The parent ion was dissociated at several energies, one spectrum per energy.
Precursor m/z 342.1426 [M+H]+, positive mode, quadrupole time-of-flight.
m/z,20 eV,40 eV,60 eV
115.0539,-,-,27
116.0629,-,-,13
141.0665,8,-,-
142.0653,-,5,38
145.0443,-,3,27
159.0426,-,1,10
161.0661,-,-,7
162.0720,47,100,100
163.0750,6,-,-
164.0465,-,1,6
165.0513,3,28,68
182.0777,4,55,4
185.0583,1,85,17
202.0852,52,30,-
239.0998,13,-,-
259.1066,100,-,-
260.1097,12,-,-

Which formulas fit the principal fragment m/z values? 259.1066 C12H14F3N2O+; 202.0852 C12H12NO2+; 185.0583 C10H8F3+; 182.0777 C10H10F2N+; 165.0513 C10H7F2+; 145.0443 C10H6F+; 142.0653 C10H8N+; 115.0539 C9H7+
Best-fit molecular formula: C16H18F3N3O2
What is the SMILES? O=C(CNC(=O)NC1CC1)NC1CC1c1ccccc1C(F)(F)F
